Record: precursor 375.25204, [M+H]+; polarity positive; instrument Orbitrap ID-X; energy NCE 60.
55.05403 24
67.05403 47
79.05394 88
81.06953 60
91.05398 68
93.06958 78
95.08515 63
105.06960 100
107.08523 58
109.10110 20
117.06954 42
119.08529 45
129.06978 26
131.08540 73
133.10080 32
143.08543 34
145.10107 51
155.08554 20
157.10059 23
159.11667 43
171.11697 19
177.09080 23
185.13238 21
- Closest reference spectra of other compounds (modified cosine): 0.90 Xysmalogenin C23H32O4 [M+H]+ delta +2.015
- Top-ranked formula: C23H34O4
- How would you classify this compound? Steroid lactones
- Biosynthetic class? Terpenoids > Steroids
- functional_groups: lactone; alcohol; steroid-type tetracycle
- Assigned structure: C1CC(O)CC2CCC3C(CCC4(C)C(C5=CC(=O)OC5)CCC34O)C12C
- Name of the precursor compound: Uzarigenin
- Name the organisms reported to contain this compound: Asclepias curassavica, Calotropis procera and 22 more
